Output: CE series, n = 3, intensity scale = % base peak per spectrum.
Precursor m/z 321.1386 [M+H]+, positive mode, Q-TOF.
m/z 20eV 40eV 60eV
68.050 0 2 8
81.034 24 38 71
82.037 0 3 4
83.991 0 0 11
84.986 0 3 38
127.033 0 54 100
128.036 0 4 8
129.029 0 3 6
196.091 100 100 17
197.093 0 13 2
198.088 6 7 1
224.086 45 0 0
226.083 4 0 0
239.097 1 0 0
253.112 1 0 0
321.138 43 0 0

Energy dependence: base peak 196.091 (C9H14N3S+) at low CE -> 127.033 (C5H7N2S+) at high CE.
Question: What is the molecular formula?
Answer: C15H20N4O2S
Question: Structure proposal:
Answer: C1CC(C(=O)NCc2ccco2)N(c2nnc(CCC)s2)C1
